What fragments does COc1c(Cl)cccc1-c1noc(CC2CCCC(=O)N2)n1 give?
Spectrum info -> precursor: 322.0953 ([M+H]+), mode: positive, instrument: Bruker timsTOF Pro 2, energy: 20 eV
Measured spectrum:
Masse 98.061 Int. 100 C5H8NO+
Masse 183.033 Int. 68 C8H8ClN2O+
Masse 225.043 Int. 44 C10H10ClN2O2+
Masse 322.096 Int. 26 C15H17ClN3O3+
Masse 140.071 Int. 3
Masse 154.006 Int. 2
